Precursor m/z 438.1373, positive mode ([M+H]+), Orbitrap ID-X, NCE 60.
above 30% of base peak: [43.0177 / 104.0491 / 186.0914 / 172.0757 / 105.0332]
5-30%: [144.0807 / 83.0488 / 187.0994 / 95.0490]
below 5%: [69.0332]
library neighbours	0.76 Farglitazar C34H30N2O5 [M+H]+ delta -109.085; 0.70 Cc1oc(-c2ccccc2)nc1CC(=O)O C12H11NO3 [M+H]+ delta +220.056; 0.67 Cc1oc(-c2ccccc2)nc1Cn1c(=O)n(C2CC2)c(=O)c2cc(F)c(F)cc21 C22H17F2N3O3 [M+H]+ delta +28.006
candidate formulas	C22H17F2N5O3 (+0.2 ppm), C20H19F4N5S (+0.7 ppm), C24H23NO5S (+0.8 ppm), C14H24FN7O4S2 (-3.4 ppm), C13H25F2N3O9S (+4.7 ppm); 110 CHNOPSFCl formulas within 5 ppm
formula	C24H23NO5S
precursor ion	C24H24NO5S+
fragments	187.0994 C12H13NO+; 186.0914 C12H12NO+; 172.0757 C11H10NO+; 144.0807 C10H10N+; 95.0490 C6H7O+; 69.0332 C4H5O+; 43.0177 C2H3O+
class	Organoheterocyclic compounds > Azoles > Oxazoles
groups	carboxylic acid; methoxy; benzene ring; thiophene
name	Aleglitazar
smiles	COC(Cc1ccc(OCCc2nc(-c3ccccc3)oc2C)c2ccsc12)C(=O)O
